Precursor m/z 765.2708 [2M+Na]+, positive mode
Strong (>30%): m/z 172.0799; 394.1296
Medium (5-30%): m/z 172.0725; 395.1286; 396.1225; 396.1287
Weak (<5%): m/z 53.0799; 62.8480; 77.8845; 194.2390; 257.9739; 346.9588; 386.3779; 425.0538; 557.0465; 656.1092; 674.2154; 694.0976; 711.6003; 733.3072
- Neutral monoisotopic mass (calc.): 371.1401
- What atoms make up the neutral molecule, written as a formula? C20H22ClN3O2
- Instrument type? Bruker timsTOF Pro 2
- Collision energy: 60 eV
- CCS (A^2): 258.1
